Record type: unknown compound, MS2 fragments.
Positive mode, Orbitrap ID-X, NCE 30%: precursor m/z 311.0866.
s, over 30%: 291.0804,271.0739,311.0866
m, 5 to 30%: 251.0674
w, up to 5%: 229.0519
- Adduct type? [M+H]+
- Which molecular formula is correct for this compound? C12H9F3N6O
- Structure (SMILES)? Cn1cc(NC(=O)c2ccc3nncn3c2)c(C(F)(F)F)n1
